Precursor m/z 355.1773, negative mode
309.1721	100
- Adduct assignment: [M+HCOO]-
- Candidate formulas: C18H22N4O (-0.9 ppm), C10H26N6O3S (+1.2 ppm), C17H26O5 (+3.5 ppm), C15H23FN4O2 (-4.5 ppm); 12 CHNOPSFCl formulas within 5 ppm
- Molecular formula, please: C18H22N4O
- Determine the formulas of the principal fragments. 309.1721 C18H21N4O-
- What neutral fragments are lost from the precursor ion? CH2O2 (formic acid from the adduct) to 309.1721
- Can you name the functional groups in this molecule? amide, aniline nitrogen, benzene ring, pyrimidine
- Proposed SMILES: CC(C)(C)c1cc(Nc2ccc(C(N)=O)cc2)nc(C2CC2)n1
- Instrument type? Orbitrap ID-X
- Energy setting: 15% (normalized)
